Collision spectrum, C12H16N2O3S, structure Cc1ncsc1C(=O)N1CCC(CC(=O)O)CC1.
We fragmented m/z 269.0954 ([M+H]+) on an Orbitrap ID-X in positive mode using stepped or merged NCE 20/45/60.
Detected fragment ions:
MAJOR [>30%]: 126.0004, 269.0957
MODERATE [5-30%]: 70.9947, 81.0695, 82.0648, 85.0644, 98.0056, 144.1016
